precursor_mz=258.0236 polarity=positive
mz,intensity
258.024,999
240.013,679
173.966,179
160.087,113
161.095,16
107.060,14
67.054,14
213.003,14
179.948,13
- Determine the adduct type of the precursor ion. [M+H]+
- Formula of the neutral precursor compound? C9H12BrN3O
- Which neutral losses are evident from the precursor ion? H2O (water) to 240.013
- Canonical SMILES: OC1(CNc2ncncc2Br)CCC1
- State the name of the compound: 1-{[(5-bromopyrimidin-4-yl)amino]methyl}cyclobutan-1-ol
- MS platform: Orbitrap ID-X
- Which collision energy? 20% (normalized)
